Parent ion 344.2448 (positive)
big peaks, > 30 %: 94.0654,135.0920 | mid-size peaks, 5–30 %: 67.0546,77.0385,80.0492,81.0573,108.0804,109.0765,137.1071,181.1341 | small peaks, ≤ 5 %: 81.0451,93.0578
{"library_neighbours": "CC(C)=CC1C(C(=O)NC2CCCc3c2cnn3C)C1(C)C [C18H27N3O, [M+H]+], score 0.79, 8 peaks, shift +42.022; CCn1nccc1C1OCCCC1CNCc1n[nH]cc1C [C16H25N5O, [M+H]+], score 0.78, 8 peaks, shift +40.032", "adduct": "[M+H]+", "candidate_formulas": "C19H29N5O (+0.9 ppm), C18H33NO5 (+4.8 ppm), C13H31F2N5O3 (-5.7 ppm), C19H34FNOS (+8.8 ppm), C16H33N5OS (-8.9 ppm); 12 CHNOPSFCl formulas within 10 ppm", "formula": "C19H29N5O", "smiles": "CCn1cc(C2OCCCC2CNC(C)c2cnc(C)nc2C)cn1", "name": "[1-(2,4-dimethylpyrimidin-5-yl)ethyl]({[(2R,3S)-2-(1-ethyl-1H-pyrazol-4-yl)oxan-3-yl]methyl})amine", "instrument": "Bruker timsTOF Pro 2", "collision_energy": "60 eV", "ccs": "183.3"}
